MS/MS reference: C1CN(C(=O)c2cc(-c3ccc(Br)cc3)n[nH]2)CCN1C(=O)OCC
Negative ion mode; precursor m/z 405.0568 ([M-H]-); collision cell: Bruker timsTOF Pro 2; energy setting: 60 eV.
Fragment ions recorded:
220.9715 100 C9H6BrN2-
78.9204 37 Br-
333.0356 22 C14H14BrN4O-
111.0557 15 C5H7N2O-
333.0446 8
289.9958 5 C12H9BrN3O-
222.1230 5
176.0572 3
CCS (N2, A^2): 198.6
